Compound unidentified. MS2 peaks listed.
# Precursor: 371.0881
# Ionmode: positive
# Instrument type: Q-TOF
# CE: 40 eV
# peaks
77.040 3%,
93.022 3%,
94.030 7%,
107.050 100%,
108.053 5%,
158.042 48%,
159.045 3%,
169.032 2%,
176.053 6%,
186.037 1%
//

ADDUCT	[M+H]+
FORMULA	C16H16F2N2O4S
GROUPS	amide, benzene ring, pyridine
SMILES	CS(=O)(=O)c1ccc(CNC(=O)c2cccc(OCC(F)F)n2)cc1
